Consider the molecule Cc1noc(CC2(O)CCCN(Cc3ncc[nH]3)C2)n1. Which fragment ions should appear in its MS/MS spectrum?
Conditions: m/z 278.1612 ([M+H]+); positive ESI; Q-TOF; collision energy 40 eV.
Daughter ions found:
strong (>30%): 96.081 112.076
medium (5-30%): 81.045 110.097 122.060 180.113 192.114 210.124
Ion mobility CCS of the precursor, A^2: 164.3
